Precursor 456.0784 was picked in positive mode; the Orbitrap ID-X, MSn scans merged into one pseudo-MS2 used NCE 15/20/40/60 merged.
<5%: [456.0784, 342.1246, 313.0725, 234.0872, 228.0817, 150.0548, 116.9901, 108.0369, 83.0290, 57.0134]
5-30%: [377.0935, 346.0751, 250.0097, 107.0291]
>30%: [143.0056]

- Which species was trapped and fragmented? [M+H]+
- Top-ranked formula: C19H19ClFN3O5S
- Deduced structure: COc1ccc(OC)c(-c2noc(CN(Cc3c(F)cccc3Cl)S(C)(=O)=O)n2)c1
